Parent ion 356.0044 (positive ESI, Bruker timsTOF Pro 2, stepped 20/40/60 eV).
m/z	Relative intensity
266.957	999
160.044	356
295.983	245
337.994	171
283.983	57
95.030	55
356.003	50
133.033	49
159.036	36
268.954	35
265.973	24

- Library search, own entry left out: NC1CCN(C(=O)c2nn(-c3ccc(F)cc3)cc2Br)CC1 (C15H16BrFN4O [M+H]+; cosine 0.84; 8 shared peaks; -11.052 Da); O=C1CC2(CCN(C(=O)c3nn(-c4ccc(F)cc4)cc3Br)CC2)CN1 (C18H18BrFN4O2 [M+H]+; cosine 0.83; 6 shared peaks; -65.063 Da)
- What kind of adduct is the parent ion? [M+H]+
- Formula: C13H11BrFN3O3
- Exercise: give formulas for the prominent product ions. 337.994 C13H10BrFN3O2+, 295.983 C11H8BrFN3O+, 283.983 C10H8BrFN3O+, 266.957 C10H5BrFN2O+, 160.044 C9H5FN2+
- Which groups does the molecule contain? carboxylic acid; amide; benzene ring; pyrazole; aryl fluoride; aryl bromide
- Inferred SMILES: O=C(O)CCNC(=O)c1nn(-c2ccc(F)cc2)cc1Br
